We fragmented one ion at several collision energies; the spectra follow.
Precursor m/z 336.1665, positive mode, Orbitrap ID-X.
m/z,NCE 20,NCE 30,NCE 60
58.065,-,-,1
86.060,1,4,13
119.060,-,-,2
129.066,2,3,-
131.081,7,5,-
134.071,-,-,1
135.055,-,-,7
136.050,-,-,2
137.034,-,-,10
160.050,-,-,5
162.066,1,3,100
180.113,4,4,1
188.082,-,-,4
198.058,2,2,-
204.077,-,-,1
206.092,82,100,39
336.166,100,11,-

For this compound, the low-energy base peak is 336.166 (C15H22N5O4+) and the high-energy base peak is 162.066 (C8H8N3O+).
ADDUCT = [M+H]+
FRAGMENTS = 206.092 C10H12N3O2+, 162.066 C8H8N3O+, 86.060 C4H8NO+
FORMULA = C15H21N5O4
SMILES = C1CN(c2ccc(NC(=O)N3CCOC(C(N)=O)C3)cn2)CCO1
